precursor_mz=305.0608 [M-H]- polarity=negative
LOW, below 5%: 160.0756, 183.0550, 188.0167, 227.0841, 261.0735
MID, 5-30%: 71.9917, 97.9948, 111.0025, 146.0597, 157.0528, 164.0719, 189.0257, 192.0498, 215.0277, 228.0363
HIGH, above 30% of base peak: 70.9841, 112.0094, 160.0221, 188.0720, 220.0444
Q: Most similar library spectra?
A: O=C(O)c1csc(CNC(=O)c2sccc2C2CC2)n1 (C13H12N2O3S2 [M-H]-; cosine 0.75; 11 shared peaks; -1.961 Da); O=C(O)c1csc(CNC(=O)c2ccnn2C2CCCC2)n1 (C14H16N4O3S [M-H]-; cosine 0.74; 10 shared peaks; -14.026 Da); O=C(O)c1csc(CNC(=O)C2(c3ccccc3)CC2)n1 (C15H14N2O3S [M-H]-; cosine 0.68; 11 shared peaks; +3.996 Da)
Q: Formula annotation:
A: C14H14N2O4S
Q: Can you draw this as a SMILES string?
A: COCc1cccc(C(=O)NCc2nc(C(=O)O)cs2)c1
Q: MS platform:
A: Bruker timsTOF Pro 2
Q: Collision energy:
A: 40 eV
